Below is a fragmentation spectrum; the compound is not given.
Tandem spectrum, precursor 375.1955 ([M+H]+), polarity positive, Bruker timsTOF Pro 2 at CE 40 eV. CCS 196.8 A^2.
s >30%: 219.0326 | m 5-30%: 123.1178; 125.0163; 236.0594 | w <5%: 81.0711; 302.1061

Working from [M+H]+: M = 375.1955 - 1.0073 = 374.1882 Da.
Formula: C20H27ClN4O, +2.4 ppm, RDBE 9 (one of 72 candidates at 10 ppm).
Assign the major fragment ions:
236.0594 C11H11ClN3O+, loss of C9H17N
219.0326 C11H8ClN2O+, loss of C9H20N2
125.0163 C7H6Cl+, loss of C13H22N4O; chlorobenzyl
123.1178 C9H15+, loss of C11H13ClN4O
81.0711 C6H9+, loss of C14H19ClN4O
The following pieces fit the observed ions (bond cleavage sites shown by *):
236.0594 *NC(=O)c1cnn(Cc2ccccc2Cl)c1
219.0326 *C(=O)c1cnn(Cc2ccccc2Cl)c1
125.0163 *Cc1ccccc1Cl
Output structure CC1(C)CC(NC(=O)c2cnn(Cc3ccccc3Cl)c2)CC(C)(C)N1, formula C20H27ClN4O.
